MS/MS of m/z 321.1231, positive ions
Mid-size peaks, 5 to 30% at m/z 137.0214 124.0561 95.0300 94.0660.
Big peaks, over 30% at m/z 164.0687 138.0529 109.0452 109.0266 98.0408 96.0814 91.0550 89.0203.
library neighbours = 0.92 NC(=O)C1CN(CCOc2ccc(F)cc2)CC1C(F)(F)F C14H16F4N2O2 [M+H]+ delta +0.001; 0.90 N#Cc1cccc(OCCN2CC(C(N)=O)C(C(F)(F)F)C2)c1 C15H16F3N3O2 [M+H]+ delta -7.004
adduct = [M+H]+
candidate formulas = C7H16F4N8S (+1.1 ppm), C13H21ClF4O2 (-2.5 ppm), C14H16F4N2O2 (+3.2 ppm), C10H23Cl2FN4O2 (-7.5 ppm), C7H13F5N8O (+8.0 ppm); 59 CHNOPSFCl formulas within 10 ppm
formula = C14H16F4N2O2
fragments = 164.0687 C7H9F3N+, 138.0529 C5H7F3N+, 109.0452 C7H6F+, 109.0266 C4H4F3+, 89.0203 C4H3F2+
rdbe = 6
smiles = FC(F)(F)C1CN(CCOc2ccccc2F)CC1C(N)=O
instrument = Bruker timsTOF Pro 2
collision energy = 60 eV
